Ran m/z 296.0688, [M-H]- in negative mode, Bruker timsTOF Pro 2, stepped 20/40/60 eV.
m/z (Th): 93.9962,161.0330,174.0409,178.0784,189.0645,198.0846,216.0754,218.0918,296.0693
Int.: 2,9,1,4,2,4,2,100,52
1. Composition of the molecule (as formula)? C10H14F3N3O2S
2. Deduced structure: CS(=O)(=O)N1CCC(c2ncc(C(F)(F)F)[nH]2)CC1
